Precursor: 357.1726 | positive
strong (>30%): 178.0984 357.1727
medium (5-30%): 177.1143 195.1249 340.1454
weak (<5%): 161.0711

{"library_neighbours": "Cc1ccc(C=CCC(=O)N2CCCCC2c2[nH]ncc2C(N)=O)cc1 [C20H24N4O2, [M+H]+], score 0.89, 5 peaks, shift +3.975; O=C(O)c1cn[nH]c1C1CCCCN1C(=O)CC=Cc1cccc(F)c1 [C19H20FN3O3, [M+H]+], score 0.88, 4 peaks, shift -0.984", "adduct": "[M+H]+", "neutral_mass": "356.1649", "formula": "C19H21FN4O2", "neutral_losses": "H3N (ammonia) to 340.1454", "groups": "amide, benzene ring, piperidine, pyrazole, aryl fluoride", "smiles": "NC(=O)c1cn[nH]c1C1CCCCN1C(=O)CC=Cc1cccc(F)c1", "instrument": "Bruker timsTOF Pro 2", "collision_energy": "20 eV", "ccs": "188.2"}
